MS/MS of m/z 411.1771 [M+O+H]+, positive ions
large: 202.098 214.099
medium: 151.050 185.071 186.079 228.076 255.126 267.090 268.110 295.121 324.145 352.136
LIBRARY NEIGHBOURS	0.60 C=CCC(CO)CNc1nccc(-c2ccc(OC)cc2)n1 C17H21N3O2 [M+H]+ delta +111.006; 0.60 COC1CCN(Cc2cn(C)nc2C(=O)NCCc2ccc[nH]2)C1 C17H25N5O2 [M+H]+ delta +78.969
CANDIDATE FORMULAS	C20H22N6O3 (-1.1 ppm), C13H28F2N2O9 (-3.5 ppm), C15H31ClF3N2O2P (-3.7 ppm), C17H29ClF2N4S (-5.2 ppm); 109 CHNOPSFCl formulas within 10 ppm
FORMULA	C20H22N6O3
FRAGMENTS	324.145 C17H18N5O2+, 295.121 C16H15N4O2+, 268.110 C15H14N3O2+, 255.126 C14H15N4O+, 214.099 C12H12N3O+, 202.098 C11H12N3O+, 185.071 C11H9N2O+, 151.050 C7H7N2O2+
SMILES	COc1ccc(-c2nccc(N3CCC(NC(C)=O)(c4nc(C)no4)C3)n2)cc1
INSTRUMENT	Bruker timsTOF Pro 2
COLLISION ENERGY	40 eV
CCS	203.4
